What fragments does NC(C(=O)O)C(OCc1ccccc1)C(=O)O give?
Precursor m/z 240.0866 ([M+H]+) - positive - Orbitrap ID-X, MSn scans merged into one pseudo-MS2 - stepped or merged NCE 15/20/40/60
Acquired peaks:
Ion m/z | int
51.023 | 5
63.023 | 5
65.039 | 44
91.054 | 100
240.087 | 6
